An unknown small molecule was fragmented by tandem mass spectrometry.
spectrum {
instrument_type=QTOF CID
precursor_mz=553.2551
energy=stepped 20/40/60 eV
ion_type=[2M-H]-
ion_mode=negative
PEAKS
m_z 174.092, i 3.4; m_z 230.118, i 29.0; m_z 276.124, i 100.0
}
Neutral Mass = 277.1314
Precursor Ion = C30H37N2O8-
Formula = C15H19NO4
Smiles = CC(O)(CNC(=O)C1CCc2ccccc2C1)C(=O)O
Name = 2-hydroxy-2-methyl-3-[(1,2,3,4-tetrahydronaphthalen-2-yl)formamido]propanoic acid
